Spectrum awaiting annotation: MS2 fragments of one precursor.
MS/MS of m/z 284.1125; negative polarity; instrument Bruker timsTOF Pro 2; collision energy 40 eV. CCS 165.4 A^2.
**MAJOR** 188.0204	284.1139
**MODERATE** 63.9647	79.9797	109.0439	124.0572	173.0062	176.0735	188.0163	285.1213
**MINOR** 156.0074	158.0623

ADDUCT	[M-H]-
FORMULA	C14H20FNO2S
SMILES	C1CCCC(NS(=O)(=O)c2ccc(F)c(C)c2)C1C
